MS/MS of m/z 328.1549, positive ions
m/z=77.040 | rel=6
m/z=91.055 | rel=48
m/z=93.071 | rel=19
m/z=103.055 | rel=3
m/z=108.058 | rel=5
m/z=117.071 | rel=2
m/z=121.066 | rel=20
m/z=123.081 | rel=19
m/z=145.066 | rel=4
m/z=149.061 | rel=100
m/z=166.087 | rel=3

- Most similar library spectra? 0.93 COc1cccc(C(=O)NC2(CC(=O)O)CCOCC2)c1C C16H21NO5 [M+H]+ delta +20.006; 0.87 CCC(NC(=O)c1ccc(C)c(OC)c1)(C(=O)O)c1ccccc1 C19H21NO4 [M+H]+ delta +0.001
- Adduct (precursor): [M+H]+
- Formulas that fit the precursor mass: C19H21NO4 (+1.7 ppm), C9H22FN7O3S (-3.9 ppm), C14H22ClN5O2 (+4.3 ppm); 39 CHNOPSFCl formulas within 10 ppm
- Give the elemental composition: C19H21NO4
- Which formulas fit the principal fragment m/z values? 149.061 C9H9O2+, 121.066 C8H9O+, 91.055 C7H7+
- Total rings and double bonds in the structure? 10
- Inferred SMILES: COc1cccc(C(=O)NC(CC(=O)O)c2cccc(C)c2)c1C
- Identified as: 3-[(3-methoxy-2-methylphenyl)formamido]-3-(3-methylphenyl)propanoic acid
- Instrument: Bruker timsTOF Pro 2
- Energy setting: 40 eV
- CCS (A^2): 180.9
